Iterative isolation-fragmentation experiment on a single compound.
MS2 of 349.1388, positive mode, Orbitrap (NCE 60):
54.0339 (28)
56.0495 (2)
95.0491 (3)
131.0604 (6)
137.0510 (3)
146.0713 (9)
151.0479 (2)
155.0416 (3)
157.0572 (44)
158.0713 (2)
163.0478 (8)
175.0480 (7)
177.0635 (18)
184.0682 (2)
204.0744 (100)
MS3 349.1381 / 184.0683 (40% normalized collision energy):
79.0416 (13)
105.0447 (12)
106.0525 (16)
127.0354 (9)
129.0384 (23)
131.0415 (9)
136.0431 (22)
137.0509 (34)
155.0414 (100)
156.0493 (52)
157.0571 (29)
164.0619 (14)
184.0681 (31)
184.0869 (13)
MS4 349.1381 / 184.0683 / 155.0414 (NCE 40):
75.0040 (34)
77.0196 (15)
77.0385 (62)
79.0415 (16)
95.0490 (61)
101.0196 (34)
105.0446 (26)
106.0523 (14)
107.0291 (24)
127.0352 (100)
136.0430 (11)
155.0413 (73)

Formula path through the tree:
C16H16F3N6+, minus C8H8FN3 gives C8H8F2N3+, minus CH3N gives C7H5F2N2+
Q: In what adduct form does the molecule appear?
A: [M+H]+
Q: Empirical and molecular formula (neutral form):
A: C16H15F3N6
Q: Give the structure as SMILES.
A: c1nnc(CN2CCn3nc(C(F)(F)F)cc3C2)n1-c1ccccc1
